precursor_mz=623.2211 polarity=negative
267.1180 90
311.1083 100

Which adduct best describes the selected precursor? [2M-H]-
Deduce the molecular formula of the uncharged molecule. C14H20N2O4S
How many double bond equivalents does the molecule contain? 6
Instrument: Bruker timsTOF Pro 2
Which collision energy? 20 eV
CCS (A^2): 244.0
